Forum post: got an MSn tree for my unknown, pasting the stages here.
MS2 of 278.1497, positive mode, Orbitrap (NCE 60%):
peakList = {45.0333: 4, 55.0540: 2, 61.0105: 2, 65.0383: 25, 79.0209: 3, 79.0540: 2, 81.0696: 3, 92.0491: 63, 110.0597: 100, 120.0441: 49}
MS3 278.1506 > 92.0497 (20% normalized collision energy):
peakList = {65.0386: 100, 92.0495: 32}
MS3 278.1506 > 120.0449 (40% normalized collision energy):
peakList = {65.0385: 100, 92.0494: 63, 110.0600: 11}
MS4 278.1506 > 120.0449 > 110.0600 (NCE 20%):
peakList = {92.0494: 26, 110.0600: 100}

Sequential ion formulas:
C14H20N3O3+ -(C8H14N2O3)-> C6H6N+
C14H20N3O3+ -(C7H14N2O2)-> C7H6NO+
adduct: [M+NH4]+
formula: C14H16N2O3
smiles: CN1Cc2c(NC(=O)C3(C)COC3)cccc2C1=O
